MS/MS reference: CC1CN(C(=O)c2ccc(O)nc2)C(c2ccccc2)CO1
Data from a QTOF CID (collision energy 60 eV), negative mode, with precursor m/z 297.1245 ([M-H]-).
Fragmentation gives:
93.023 100 C5H3NO-
94.031 50 C5H4NO-
101.039 2 C8H5-
119.025 23 C6H3N2O-
121.017 5 C6H3NO2-
122.025 6 C6H4NO2-
133.039 3 C7H5N2O-
135.018 2 C6H3N2O2-
Collision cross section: 176.1
